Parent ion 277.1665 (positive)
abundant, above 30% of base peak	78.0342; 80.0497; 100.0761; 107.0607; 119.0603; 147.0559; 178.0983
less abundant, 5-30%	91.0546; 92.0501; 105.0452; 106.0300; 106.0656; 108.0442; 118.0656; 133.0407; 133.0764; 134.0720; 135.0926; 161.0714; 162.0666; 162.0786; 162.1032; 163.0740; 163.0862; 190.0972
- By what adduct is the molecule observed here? [M+H]+
- Neutral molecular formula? C14H20N4O2
- What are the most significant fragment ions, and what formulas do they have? 178.0983 C9H12N3O+, 147.0559 C8H7N2O+, 119.0603 C7H7N2+, 100.0761 C5H10NO+, 80.0497 C5H6N+
- From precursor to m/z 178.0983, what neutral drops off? C5H9NO
- Structure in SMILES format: CCc1nn(CCCNC(C)=O)c(=O)c(C#N)c1CC
- Which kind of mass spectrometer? Bruker timsTOF Pro 2
- Which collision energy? 60 eV
- Collision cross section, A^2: 169.1
